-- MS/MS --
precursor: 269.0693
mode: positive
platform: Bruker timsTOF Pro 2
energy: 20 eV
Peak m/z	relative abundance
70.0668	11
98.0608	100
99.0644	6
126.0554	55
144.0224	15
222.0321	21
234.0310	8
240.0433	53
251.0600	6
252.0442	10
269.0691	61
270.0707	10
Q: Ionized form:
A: [M+H]+
Q: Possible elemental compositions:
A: C13H8F4N2 (-1.3 ppm), C12H13ClN2O3 (+2.1 ppm), C10H18ClO4P (-4.1 ppm), C10H9F5N2O (-5.5 ppm); 32 CHNOPSFCl formulas within 10 ppm
Q: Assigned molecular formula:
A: C12H13ClN2O3
Q: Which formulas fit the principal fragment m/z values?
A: 240.0433 C11H11ClNO3+; 126.0554 C6H8NO2+; 98.0608 C5H8NO+
Q: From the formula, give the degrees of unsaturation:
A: 7
Q: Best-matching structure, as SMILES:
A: O=C1CCC(C(=O)Nc2cc(Cl)ccc2O)CN1
